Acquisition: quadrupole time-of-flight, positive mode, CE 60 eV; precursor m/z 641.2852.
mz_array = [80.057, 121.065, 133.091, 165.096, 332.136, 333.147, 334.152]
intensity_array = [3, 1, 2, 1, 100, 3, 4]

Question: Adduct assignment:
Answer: [2M+Na]+
Question: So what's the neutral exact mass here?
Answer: 309.1477
Question: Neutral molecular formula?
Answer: C18H19N3O2
Question: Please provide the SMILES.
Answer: COc1cc(C(=O)N(CCC#N)Cc2ccccn2)ccc1C
Question: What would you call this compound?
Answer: N-(2-cyanoethyl)-3-methoxy-4-methyl-N-[(pyridin-2-yl)methyl]benzamide
